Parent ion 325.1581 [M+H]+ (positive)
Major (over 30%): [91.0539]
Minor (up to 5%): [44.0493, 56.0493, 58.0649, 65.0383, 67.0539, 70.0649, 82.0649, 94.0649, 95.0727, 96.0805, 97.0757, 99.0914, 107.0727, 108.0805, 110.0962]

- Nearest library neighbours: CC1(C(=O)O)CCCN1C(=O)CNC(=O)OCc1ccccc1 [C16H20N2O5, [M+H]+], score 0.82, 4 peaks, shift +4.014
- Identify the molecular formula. C16H24N2O3S
- Peak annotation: 91.0539 C7H7+; 58.0649 C3H8N+
- Output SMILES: O=S(=O)(Cc1ccccc1)N1CCN(CC(O)C2CC2)CC1
- MS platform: Orbitrap ID-X
- CE: NCE 60
